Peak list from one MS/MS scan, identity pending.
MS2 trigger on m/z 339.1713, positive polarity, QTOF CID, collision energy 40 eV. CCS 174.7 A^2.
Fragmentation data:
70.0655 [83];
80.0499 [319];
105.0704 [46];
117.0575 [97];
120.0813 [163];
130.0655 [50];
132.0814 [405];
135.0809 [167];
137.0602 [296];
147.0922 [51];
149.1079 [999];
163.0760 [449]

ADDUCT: [M+H]+
FORMULA: C20H22N2O3
NAME: 2-[1-(7-methoxy-3,4-dihydro-2H-1-benzopyran-3-carbonyl)pyrrolidin-2-yl]pyridine
SMILES: c1ccnc(C2CCCN2C(=O)C2COc3cc(OC)ccc3C2)c1
